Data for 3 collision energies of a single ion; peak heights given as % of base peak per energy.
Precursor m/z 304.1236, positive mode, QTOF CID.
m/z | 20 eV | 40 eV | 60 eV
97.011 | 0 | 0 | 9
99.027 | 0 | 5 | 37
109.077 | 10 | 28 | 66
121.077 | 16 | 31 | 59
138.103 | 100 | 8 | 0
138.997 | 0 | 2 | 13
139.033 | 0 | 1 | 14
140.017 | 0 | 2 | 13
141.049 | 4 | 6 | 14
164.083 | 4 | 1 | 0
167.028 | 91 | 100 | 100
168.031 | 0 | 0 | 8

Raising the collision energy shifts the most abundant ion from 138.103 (C7H12N3+) to 167.028 (C7H7N2OS+).
Question: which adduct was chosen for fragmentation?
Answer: [M+H]+
Question: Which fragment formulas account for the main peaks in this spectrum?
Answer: 167.028 C7H7N2OS+; 141.049 C6H9N2S+; 139.033 C6H7N2S+; 138.997 C5H3N2OS+; 138.103 C7H12N3+; 121.077 C7H9N2+; 109.077 C6H9N2+
Question: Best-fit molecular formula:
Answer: C14H17N5OS
Question: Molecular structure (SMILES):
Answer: Cc1cnc(CCNC(=O)Nc2nc3c(s2)CCC3)nc1
Question: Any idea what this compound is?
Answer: 3-{4H,5H,6H-cyclopenta[d][1,3]thiazol-2-yl}-1-[2-(5-methylpyrimidin-2-yl)ethyl]urea
